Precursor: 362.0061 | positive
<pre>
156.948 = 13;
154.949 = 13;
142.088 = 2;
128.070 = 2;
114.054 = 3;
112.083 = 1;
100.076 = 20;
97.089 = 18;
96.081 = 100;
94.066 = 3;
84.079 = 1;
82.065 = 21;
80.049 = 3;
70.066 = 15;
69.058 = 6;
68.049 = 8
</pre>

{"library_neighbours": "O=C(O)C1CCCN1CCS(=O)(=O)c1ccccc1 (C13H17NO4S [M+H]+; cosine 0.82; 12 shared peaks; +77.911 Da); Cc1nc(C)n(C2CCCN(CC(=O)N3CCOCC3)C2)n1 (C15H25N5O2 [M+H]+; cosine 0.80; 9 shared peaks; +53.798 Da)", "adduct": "[M+H]+", "neutral_mass": "360.9983", "formula": "C13H16BrNO4S", "fragments": "100.076 C5H10NO+; 97.089 C6H11N+; 96.081 C6H10N+; 82.065 C5H8N+; 70.066 C4H8N+", "smiles": "C1CC(C(=O)O)N(CCS(=O)(=O)c2ccc(Br)cc2)C1", "instrument": "Bruker timsTOF Pro 2", "collision_energy": "60 eV", "ccs": "172.8"}
